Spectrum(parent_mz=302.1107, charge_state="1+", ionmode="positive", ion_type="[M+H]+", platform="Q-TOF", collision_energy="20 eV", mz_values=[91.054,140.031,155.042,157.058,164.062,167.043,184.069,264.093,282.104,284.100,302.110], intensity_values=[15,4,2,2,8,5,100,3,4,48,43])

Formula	C16H13F2N3O
Groups	aniline nitrogen, benzene ring, aryl fluoride
Smiles	Fc1ccc(NCc2noc(Cc3ccccc3)n2)cc1F
